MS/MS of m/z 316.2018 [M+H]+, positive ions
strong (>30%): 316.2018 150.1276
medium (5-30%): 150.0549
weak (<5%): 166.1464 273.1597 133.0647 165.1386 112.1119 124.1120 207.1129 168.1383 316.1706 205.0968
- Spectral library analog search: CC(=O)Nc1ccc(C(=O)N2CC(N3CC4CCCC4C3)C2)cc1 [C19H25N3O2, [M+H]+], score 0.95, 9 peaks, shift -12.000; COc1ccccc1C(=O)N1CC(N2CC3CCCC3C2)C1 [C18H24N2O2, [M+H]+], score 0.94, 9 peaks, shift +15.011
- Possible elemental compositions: C18H25N3O2 (-0.5 ppm), C11H25N9S (-2.7 ppm), C15H26FN3O3 (-4.1 ppm); 11 CHNOPSFCl formulas within 5 ppm
- Identify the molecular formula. C18H25N3O2
- Product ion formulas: 273.1597 C16H21N2O2+; 166.1464 C10H18N2+; 150.1276 C10H16N+; 150.0549 C8H8NO2+
- Annotated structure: C1C(N2CC3CCCC3C2)CN1C(=O)c1ccc(OCC)nc1
- Which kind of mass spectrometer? Orbitrap ID-X
- Energy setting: NCE 20
